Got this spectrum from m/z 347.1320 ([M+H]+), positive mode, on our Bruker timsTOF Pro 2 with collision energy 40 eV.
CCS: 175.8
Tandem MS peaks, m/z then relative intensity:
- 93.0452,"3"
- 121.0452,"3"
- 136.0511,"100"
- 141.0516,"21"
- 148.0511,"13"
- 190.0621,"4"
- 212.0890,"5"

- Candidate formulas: C17H16F2N4O2 (+1.7 ppm), C11H18N6O7 (+3.0 ppm), C22H19ClN2 (+3.0 ppm), C12H14F4N8 (-8.8 ppm); 81 CHNOPSFCl formulas within 10 ppm
- Suggest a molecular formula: C17H16F2N4O2
- Which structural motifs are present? amide; benzene ring; pyridine; aryl fluoride
- Can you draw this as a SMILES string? O=C(CCn1nc2ccccn2c1=O)NCCc1c(F)cccc1F
